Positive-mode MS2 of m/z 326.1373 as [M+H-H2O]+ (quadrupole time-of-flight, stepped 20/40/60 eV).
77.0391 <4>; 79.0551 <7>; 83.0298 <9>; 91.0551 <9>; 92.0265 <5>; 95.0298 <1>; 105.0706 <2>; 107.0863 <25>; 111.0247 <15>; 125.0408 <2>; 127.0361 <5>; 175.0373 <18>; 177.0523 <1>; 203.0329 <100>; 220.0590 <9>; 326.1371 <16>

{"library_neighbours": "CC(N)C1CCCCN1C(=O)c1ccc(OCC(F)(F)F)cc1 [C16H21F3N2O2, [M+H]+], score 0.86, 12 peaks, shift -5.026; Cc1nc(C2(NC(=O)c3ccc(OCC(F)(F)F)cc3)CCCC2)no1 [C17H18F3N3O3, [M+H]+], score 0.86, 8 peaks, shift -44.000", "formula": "C17H20F3NO3", "precursor_ion": "C17H19F3NO2+", "smiles": "O=C(NCC1(C2(O)CCC2)CC1)c1cccc(OCC(F)(F)F)c1"}
